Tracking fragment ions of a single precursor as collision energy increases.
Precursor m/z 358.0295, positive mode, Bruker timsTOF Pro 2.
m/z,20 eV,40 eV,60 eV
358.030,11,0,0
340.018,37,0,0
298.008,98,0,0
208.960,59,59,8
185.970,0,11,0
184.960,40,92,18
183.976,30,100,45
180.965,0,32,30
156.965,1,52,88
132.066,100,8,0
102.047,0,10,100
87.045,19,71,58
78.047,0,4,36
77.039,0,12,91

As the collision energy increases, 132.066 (C5H10NO3+) gives way to 102.047 (C8H6+) as the dominant ion.
ADDUCT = [M+H]+
FORMULA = C14H16BrNO5
SMILES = O=C(O)CC(NC(=O)C1COCCO1)c1cccc(Br)c1
